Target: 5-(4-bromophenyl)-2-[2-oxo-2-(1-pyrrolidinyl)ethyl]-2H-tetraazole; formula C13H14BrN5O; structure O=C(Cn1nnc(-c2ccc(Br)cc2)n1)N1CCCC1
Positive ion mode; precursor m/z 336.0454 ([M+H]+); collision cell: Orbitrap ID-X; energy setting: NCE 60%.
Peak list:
* MZ 42.034 INT 0.03 C2H4N+
* MZ 55.054 INT 0.32 C4H7+
* MZ 56.013 INT 0.04 C2H2NO+
* MZ 70.065 INT 0.17 C4H8N+
* MZ 84.080 INT 1.00 C5H10N+
* MZ 98.060 INT 0.14 C5H8NO+
* MZ 112.075 INT 0.10 C6H10NO+
* MZ 127.086 INT 0.03
